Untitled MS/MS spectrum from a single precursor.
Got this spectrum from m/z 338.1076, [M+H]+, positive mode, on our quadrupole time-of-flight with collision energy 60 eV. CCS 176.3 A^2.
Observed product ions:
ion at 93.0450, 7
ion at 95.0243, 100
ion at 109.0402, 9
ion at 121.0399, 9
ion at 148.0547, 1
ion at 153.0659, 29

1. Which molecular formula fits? C16H17ClFN3O2
2. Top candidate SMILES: c1cn(CCOC)nc1C(=O)N1CCCc2cc(Cl)cc(F)c21
